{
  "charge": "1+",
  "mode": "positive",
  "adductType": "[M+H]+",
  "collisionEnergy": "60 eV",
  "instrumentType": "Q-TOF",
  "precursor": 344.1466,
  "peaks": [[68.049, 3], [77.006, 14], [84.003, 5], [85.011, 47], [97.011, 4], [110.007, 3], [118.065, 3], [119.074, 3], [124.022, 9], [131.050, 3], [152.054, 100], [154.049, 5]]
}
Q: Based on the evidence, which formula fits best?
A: C15H25N3O2S2
Q: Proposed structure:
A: C(=O)(NCCS(=O)C(C)(C)C)NC(C)c1csc(C2CC2)n1
